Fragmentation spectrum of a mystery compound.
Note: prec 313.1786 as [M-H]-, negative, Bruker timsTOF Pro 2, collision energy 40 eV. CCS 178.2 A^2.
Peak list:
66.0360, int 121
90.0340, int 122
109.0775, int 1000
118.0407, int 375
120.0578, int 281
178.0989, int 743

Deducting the [M-H]- adduct from the precursor gives 313.1786 + 1.0073 = 314.1859 Da.
For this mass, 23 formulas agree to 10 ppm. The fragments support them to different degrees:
C16H22N6O +1.2 ppm, 100%
C13H23FN6O2 -2.5 ppm, 100%
C14H27N4O2P -4.1 ppm, 100%
C15H26N2O5 +5.4 ppm, 100%
Candidates C16H22N6O and C15H26N2O5 share identical fragment coverage; final call C16H22N6O (+1.2 ppm, RDBE 9).
Subformula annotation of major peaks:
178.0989 C9H12N3O-, loss of C7H9N3
120.0578 C6H6N3-, loss of C10H15N3O
118.0407 C6H4N3-, loss of C10H17N3O
109.0775 C6H9N2-, loss of C10H12N4O
90.0340 C6H4N-, loss of C10H17N5O
66.0360 C4H4N-, loss of C12H17N5O
So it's CCCc1cc(C(=O)N2CCCN(c3cccnn3)CC2)[nH]n1, which fits C16H22N6O.
